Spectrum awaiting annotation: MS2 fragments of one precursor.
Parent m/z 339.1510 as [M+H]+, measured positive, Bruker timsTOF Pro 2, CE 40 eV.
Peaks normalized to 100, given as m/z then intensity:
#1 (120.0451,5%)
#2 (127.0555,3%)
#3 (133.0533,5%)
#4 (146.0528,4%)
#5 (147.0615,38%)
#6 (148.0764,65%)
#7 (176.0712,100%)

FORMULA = C20H19FN2O2
SMILES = CN1CCOc2ccc(C(=O)NC3C4Cc5cc(F)ccc5C43)cc21
